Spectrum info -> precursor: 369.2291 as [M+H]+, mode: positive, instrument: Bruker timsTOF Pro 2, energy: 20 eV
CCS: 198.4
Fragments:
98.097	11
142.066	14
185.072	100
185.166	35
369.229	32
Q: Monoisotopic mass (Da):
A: 368.2212
Q: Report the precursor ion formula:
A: C21H29N4O2+
Q: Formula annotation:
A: C21H28N4O2
Q: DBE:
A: 10
Q: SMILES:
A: O=C(NCc1cccc2cccnc12)N1CCC(CN2CCOCC2)CC1
